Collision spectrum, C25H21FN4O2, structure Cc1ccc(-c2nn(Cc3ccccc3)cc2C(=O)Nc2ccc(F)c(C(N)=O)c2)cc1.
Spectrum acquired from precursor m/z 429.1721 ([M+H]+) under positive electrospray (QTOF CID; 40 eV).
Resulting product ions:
91.0554 / 100
171.0926 / 3
185.0716 / 25
249.1398 / 6
275.1191 / 8
322.0998 / 7
412.1467 / 4
